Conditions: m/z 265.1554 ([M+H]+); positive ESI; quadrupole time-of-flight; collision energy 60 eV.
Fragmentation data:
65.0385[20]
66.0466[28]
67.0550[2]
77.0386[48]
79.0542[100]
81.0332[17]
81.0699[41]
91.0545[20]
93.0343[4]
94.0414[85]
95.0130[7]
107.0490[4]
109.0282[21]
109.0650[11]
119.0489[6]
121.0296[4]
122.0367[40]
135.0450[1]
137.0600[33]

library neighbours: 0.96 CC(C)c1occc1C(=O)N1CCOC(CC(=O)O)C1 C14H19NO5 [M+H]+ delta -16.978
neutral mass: 264.1474
formula: C14H20N2O3
rdbe: 6
smiles: CC(=O)NC1CCN(C(=O)c2ccoc2C(C)C)C1
